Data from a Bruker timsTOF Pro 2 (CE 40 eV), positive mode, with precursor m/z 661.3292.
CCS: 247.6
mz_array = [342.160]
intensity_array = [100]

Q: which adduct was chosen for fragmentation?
[2M+Na]+
What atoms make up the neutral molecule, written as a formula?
C17H22FN3O2
Report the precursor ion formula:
C34H44F2N6NaO4+
